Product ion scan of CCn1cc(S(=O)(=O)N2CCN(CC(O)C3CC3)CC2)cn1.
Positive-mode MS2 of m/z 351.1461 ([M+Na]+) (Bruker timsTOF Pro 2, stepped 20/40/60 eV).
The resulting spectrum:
67.055	5
75.023	5
91.054	14
102.046	3
109.101	12
111.000	5
119.049	2
126.128	8
127.031	3
138.995	3
152.108	62
155.026	12
157.006	22
159.003	7
165.011	7
167.008	2
181.134	6
183.021	100
185.018	33
351.148	58
CCS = 188.3
